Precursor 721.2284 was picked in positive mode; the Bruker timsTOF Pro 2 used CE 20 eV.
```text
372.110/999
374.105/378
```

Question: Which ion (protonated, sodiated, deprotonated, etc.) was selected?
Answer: [2M+Na]+
Question: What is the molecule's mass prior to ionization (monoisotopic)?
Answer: 349.1193
Question: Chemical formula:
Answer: C17H20ClN3O3
